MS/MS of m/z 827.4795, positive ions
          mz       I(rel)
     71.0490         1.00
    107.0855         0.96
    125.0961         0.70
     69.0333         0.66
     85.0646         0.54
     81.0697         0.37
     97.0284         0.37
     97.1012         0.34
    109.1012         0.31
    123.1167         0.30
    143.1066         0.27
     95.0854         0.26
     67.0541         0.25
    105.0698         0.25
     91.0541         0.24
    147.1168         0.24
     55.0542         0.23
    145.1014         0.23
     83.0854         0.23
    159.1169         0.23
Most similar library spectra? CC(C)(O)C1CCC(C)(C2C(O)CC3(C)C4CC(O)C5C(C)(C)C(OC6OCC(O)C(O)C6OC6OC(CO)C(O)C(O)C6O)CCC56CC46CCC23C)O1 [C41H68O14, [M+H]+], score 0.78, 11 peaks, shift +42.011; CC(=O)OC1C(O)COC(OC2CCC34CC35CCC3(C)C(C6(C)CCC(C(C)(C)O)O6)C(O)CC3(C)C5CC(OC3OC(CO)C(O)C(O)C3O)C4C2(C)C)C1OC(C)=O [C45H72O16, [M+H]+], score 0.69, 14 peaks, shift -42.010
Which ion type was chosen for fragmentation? [M+H]+
Neutral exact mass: 826.4715
Identify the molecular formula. C43H70O15
What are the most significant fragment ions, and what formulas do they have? 125.0961 C8H13O+; 107.0855 C8H11+; 71.0490 C4H7O+
Which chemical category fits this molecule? Lipids and lipid-like molecules > Steroids and steroid derivatives > Steroidal glycosides
Write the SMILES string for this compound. CC(=O)OC1C(O)COC(OC2CCC34CC35CCC3(C)C(C6(C)CCC(C(C)(C)O)O6)C(O)CC3(C)C5CC(OC3OC(CO)C(O)C(O)C3O)C4C2(C)C)C1O
What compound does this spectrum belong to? Isoastragaloside II
The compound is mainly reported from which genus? Astragalus
Instrument: Orbitrap ID-X
Energy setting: NCE 60%
